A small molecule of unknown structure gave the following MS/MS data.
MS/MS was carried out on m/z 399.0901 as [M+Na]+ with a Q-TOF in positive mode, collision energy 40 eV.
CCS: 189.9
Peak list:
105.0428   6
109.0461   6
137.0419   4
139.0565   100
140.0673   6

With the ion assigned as [M+Na]+, the free molecule has mass 399.0901 - 22.9892 = 376.1009.
Formula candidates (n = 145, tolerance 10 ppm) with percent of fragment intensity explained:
C15H11F3N8O +0.2 ppm, 100%
C11H16F4N4O6 +0.8 ppm, 100%
C17H17FN4O3S +0.9 ppm, 100%
Explained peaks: C17H17FN4O3S ties C15H11F3N8O. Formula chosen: C17H17FN4O3S (+0.9 ppm, RDBE 11).
With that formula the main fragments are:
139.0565 C8H8FO+, loss of C9H9N4NaO2S
109.0461 C7H6F+, loss of C10H11N4NaO3S; fluorobenzyl
The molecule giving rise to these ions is CCn1c(-c2ccccn2)nnc1S(=O)(=O)Cc1ccc(OC)c(F)c1 (C17H17FN4O3S).
